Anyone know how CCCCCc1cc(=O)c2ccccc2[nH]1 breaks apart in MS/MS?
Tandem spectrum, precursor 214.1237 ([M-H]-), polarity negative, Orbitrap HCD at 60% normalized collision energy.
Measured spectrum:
High (above 30% of base peak): 157.0524 [C10H7NO-] | Mid (5-30%): 143.0369 [C9H5NO-] 158.0602 [C10H8NO-] 170.0603 [C11H8NO-] 214.1228 [C14H16NO-] | Low (below 5%): 65.9979 115.0421 [C8H5N-] 129.0577 [C9H7N-] 144.0447 [C9H6NO-] 212.1072
